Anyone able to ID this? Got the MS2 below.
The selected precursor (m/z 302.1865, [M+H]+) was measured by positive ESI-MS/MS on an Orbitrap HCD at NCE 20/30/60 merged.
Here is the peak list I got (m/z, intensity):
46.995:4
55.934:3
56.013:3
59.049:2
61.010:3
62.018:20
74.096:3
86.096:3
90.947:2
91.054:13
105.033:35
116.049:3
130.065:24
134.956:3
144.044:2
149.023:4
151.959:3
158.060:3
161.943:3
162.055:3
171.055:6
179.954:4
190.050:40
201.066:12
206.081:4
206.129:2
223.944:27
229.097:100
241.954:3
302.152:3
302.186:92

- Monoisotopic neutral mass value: 301.1790
- Precursor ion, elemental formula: C17H24N3O2+
- Exercise: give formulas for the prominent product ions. 229.097 C13H13N2O2+; 201.066 C11H9N2O2+; 130.065 C9H8N+
- Fragment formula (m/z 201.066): C11H9N2O2+
- Neutral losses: C4H11N (diethylamine) to 229.097
- Best-fit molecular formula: C17H23N3O2
- Groups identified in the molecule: amide; tertiary amine; benzene ring
- Which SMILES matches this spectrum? c1(-c2cc(C(=O)NCCCN(CC)CC)no2)ccccc1
- Which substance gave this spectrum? N-[3-(diethylamino)propyl]-5-phenyl-3-isoxazolecarboxamide
